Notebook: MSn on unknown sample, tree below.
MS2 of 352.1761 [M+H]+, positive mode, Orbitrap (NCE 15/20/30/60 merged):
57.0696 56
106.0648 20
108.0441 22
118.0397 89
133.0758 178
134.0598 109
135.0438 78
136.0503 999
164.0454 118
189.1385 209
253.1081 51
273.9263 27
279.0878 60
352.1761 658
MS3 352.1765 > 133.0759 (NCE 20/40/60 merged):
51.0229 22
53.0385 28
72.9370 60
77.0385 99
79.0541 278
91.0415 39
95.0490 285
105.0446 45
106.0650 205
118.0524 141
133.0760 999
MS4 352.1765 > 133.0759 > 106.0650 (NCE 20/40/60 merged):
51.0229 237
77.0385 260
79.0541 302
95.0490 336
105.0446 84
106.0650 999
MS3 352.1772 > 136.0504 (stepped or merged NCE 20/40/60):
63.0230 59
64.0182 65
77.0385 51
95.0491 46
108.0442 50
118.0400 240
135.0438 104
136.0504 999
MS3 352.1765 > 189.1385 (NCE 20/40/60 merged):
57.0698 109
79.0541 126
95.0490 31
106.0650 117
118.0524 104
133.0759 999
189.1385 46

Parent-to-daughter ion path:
C19H22N5O2+ -(C11H13N3O2)-> C8H9N2+ -(CHN)-> C7H8N+
C19H22N5O2+ -(C7H5N3O2)-> C12H17N2+
Question: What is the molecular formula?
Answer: C19H21N5O2
Question: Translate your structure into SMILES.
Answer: Cc1cc(C(=O)NCC(C)C)ccc1NC(=O)c1ccc2[nH]ncc2n1
